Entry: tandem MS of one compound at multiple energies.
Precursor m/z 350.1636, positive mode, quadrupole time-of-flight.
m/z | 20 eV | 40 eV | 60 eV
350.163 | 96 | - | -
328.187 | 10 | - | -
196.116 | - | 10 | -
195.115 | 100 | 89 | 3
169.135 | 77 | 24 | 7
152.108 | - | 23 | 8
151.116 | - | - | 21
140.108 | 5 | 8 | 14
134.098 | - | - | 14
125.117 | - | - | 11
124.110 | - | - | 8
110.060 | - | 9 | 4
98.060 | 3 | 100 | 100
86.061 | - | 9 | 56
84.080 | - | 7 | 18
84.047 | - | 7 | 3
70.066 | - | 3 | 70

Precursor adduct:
[M+Na]+
Fragment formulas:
152.108 C9H14NO+, 140.108 C8H14NO+, 98.060 C5H8NO+, 86.061 C4H8NO+, 84.080 C5H10N+, 70.066 C4H8N+
Empirical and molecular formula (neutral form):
C19H22FN3O
Annotated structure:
Cc1cc(C2CCN(C(=O)C3CCc4cc(F)ccc43)CC2)[nH]n1
